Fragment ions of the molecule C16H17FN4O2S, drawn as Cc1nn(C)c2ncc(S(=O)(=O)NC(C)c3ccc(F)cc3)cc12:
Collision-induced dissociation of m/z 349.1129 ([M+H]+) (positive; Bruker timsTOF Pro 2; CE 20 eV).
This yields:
	138.0720  154 <C8H9FN+>
	148.0875  22
	212.0488  57 <C8H10N3O2S+>
	227.0604  1000
	229.0573  65
	233.0108  41
	349.1133  969 <C16H18FN4O2S+>
Ion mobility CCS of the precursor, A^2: 172.8
